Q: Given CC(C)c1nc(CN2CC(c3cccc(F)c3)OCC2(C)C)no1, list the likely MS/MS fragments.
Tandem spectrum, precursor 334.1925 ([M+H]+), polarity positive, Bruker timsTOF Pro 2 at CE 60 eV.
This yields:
m/z 77.0387 = 29 C6H5+; 83.0290 = 5; 96.0374 = 6 C6H5F+; 97.0452 = 5 C6H6F+; 101.0389 = 12 C8H5+; 103.0547 = 100 C8H7+; 108.0372 = 5 C7H5F+; 109.0453 = 78 C7H6F+; 121.0455 = 17 C8H6F+; 122.0529 = 29 C8H7F+; 123.0610 = 53 C8H8F+; 130.0656 = 13 C9H8N+; 133.0456 = 27 C9H6F+; 135.0485 = 84 C8H6FN+; 148.0563 = 44 C9H7FN+; 150.0719 = 23 C9H9FN+.
